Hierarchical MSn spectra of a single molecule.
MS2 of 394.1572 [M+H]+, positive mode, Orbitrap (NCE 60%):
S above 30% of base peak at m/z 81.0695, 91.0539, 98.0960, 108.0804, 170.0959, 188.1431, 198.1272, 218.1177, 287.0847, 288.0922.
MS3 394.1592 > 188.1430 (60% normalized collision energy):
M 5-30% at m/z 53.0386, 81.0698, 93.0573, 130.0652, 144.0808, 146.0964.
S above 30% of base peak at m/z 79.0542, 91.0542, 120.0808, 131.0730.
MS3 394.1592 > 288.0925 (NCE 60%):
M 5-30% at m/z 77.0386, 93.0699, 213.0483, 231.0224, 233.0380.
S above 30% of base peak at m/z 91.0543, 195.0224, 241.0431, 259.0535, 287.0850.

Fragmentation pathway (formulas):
C22H24N3O2S+ -(C7H8N)-> C15H16N2O2S+
1. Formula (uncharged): C22H23N3O2S
2. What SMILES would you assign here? Cc1cccc(NC2=NC(=S)N(c3cccc(C(=O)O)c3)C23CCCCC3)c1
